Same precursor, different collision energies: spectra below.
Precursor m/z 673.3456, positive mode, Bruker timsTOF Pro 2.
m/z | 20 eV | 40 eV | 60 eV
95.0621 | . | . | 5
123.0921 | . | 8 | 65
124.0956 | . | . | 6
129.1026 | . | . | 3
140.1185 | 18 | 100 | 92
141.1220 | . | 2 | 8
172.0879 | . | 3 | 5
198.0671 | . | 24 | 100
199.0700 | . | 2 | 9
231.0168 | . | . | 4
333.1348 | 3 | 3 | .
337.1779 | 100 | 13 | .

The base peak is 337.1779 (C18H21N6O+) when the collision energy is low and 198.0671 (C11H8N3O+) when it is high.
Q: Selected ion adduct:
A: [2M+H]+
Q: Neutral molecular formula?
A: C18H20N6O
Q: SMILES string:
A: Cc1cc(CC(C)NC(=O)Nc2ccc(-c3ccccc3)nn2)n[nH]1
Q: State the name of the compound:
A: 3-[1-(5-methyl-1H-pyrazol-3-yl)propan-2-yl]-1-(6-phenylpyridazin-3-yl)urea
